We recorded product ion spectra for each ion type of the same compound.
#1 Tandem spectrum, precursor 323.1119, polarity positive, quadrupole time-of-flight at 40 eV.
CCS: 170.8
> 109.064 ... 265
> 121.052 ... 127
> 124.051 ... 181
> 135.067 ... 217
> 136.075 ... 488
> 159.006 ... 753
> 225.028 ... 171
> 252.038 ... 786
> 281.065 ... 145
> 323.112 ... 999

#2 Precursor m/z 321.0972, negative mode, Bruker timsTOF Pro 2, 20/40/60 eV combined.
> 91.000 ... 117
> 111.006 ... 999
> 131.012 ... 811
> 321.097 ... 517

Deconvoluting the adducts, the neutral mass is 322.1046 from 323.1119 as [M+H]+; 322.1045 from 321.0972 as [M-H]-.
formula	C15H13F3N4O
fragments	from the [M-H]- precursor, 131.012 C6H2F3-; 111.006 C6HF2-
smiles	O=C(Nc1cncnc1N1CCCC1)c1cc(F)c(F)cc1F
